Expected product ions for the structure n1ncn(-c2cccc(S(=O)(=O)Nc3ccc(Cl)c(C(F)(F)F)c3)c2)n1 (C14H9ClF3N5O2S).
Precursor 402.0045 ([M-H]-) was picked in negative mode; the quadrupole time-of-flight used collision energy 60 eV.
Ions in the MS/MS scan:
# ProductMz, Relative intensity, annotation
115.0301, 14, 
116.0381, 100, 
117.0455, 24, 
191.9830, 4, C7H2ClF3N-
192.9906, 3, 
193.9987, 12, C7H4ClF3N-
234.0462, 3, 
CCS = 180.2
